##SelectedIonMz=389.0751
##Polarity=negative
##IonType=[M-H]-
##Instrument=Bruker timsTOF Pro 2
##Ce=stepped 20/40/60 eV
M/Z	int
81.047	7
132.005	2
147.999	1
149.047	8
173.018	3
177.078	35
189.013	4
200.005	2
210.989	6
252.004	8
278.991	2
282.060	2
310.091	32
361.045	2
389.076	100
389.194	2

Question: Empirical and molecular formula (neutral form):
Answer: C17H18N4O3S2
Question: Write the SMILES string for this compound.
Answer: c1(NC(=O)c2cc(C)nn2CC)nc(-c2ccc(S(C)(=O)=O)cc2)cs1
Question: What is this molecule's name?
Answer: 1-ethyl-N-[4-(4-methanesulfonylphenyl)-1,3-thiazol-2-yl]-3-methyl-1H-pyrazole-5-carboxamide
